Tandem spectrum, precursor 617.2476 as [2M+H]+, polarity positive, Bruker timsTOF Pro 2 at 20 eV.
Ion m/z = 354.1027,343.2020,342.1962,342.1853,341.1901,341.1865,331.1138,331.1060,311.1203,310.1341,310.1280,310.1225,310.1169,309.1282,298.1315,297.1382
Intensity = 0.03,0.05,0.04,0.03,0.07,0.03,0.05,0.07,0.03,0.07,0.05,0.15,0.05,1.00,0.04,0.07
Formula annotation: C15H20N2O3S
Calc. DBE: 7
